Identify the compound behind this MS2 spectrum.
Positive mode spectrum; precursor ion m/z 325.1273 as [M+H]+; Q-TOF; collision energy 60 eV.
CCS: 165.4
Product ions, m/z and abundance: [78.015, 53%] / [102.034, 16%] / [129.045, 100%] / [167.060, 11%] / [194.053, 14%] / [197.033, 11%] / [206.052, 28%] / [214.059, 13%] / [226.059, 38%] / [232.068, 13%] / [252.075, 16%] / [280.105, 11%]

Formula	C15H15F3N4O
Smiles	c1(C(F)(F)F)nc(N2CCCC(C(N)=O)C2)c2ccccc2n1
